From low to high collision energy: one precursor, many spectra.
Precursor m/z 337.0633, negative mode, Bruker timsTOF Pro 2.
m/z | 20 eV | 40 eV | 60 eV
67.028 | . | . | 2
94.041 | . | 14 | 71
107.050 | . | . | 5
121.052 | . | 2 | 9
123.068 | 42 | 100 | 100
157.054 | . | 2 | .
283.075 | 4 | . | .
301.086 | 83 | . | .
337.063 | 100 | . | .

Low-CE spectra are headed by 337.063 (C15H15Cl2N4O-); high-CE spectra are headed by 123.068 (C5H7N4-).
What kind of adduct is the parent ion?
[M-H]-
Label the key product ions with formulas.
301.086 C15H14ClN4O-; 123.068 C5H7N4-; 94.041 C4H4N3-
Neutral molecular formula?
C15H16Cl2N4O
Structure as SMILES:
CC(Cc1ccc(Cl)cc1Cl)C(=O)NCc1nccc(N)n1
What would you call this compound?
N-[(4-aminopyrimidin-2-yl)methyl]-3-(2,4-dichlorophenyl)-2-methylpropanamide
